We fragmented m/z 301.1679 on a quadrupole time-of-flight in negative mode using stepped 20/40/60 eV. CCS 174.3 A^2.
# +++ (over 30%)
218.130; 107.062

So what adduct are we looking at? [M-H]-. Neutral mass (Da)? 302.1743. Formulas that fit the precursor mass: C11H25F3N4S (-0.1 ppm), C16H22N4O2 (+3.0 ppm), C11H23ClN8 (+5.8 ppm), C15H26O6 (+7.4 ppm); 17 CHNOPSFCl formulas within 10 ppm. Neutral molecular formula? C16H22N4O2. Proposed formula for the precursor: C16H21N4O2-. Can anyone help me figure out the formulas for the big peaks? 218.130 C12H16N3O-, 107.062 C6H7N2-. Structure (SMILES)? Cc1ccc(NC(=O)C2CCCN(C(=O)NC3CC3)C2)nc1.
